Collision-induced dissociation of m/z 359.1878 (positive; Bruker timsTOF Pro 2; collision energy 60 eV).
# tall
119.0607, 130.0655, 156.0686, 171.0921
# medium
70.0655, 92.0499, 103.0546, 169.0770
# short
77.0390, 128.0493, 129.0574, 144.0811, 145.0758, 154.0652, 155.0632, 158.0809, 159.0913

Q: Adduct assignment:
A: [M+H]+
Q: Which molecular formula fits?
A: C22H22N4O
Q: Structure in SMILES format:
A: O=C(CCn1ccc2ccccc21)N1CCCC1c1nc2ccccc2[nH]1
